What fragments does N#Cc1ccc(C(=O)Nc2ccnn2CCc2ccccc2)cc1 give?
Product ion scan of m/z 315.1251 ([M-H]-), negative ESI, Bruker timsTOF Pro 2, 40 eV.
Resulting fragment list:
- major, >30%: 108.021 [C4H2N3O-]
- moderate, 5-30%: 102.035 [C7H4N-]; 211.063 [C11H7N4O-]
